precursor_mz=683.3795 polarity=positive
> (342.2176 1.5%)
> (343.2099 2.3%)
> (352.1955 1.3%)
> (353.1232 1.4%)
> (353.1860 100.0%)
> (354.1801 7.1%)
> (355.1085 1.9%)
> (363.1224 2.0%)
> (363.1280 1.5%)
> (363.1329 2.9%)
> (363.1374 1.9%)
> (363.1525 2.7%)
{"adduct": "[2M+Na]+", "neutral_mass": "330.1943", "formula": "C19H26N2O3", "instrument": "Bruker timsTOF Pro 2", "collision_energy": "20 eV", "ccs": "253.1"}
